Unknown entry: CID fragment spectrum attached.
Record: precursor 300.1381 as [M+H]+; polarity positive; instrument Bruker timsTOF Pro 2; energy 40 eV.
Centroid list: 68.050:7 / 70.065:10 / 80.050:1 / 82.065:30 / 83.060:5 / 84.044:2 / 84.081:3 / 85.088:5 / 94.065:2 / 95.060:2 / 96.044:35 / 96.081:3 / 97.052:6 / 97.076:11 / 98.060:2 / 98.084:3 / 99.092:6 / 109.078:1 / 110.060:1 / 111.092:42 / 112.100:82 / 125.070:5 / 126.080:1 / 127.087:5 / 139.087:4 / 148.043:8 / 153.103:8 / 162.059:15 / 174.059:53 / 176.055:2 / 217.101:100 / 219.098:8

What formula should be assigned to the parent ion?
C13H22N3O3S+
The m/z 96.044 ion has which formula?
C5H6NO+
Determine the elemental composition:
C13H21N3O3S
Rings/DBs:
5
Which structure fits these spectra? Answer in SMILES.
Cc1cc(CN2CCCN(S(=O)(=O)C3CC3)CC2)on1
